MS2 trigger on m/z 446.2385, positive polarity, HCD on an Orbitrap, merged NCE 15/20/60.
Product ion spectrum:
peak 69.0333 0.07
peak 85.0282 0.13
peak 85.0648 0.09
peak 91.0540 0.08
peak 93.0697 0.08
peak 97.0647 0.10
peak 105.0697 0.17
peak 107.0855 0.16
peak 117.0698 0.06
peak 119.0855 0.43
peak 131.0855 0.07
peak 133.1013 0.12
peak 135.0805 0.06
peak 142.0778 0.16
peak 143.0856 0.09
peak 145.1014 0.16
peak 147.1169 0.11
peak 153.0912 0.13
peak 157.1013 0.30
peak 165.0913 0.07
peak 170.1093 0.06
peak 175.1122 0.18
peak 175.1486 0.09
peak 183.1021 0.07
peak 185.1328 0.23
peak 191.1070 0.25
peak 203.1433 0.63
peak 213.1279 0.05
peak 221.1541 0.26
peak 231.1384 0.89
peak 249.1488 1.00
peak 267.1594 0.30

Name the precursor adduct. [M+NH4]+
Which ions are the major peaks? 267.1594 C15H23O4+, 249.1488 C15H21O3+, 231.1384 C15H19O2+, 203.1433 C14H19O+, 119.0855 C9H11+
What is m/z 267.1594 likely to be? C15H23O4+
Neutral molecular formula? C21H32O9
Total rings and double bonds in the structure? 6
Proposed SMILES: C=CC1(C)CC(O)C2C(C)C(=O)OC2C1C(C)=COC1OC(CO)C(O)C(O)C1O
